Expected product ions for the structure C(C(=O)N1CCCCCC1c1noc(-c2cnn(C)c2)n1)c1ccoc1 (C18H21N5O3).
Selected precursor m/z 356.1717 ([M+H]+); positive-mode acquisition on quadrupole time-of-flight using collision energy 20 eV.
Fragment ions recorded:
• 98.097 <100.0> [C6H12N+]
• 109.040 <19.7> [C5H5N2O+]
• 123.092 <5.7> [C7H11N2+]
• 206.118 <79.7> [C12H16NO2+]
• 230.131 <10.8>
• 231.120 <8.5>
• 248.151 <57.2> [C12H18N5O+]
• 356.172 <37.6> [C18H22N5O3+]
Ion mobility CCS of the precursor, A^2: 181.3
